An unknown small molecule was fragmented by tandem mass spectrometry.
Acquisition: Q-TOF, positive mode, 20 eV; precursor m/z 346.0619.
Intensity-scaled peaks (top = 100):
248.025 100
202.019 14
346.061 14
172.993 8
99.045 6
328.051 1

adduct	[M+H]+
precursor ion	C15H18Cl2NO4+
fragments	248.025 C10H12Cl2NO2+, 202.019 C9H10Cl2N+, 172.993 C8H7Cl2+
formula	C15H17Cl2NO4
rdbe	7
smiles	O=C(O)CN(CCc1ccc(Cl)cc1Cl)C(=O)C1CCOC1
